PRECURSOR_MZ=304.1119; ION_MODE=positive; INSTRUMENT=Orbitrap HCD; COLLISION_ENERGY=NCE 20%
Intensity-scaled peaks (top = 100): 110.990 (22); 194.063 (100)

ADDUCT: [M+H]+
FORMULA: C15H17N3O2S
FRAGMENTS: 194.063 C10H12NOS+; 110.990 C5H3OS+
SMILES: Cc1ccc(OC2CCCN(C(=O)c3ccsc3)C2)nn1
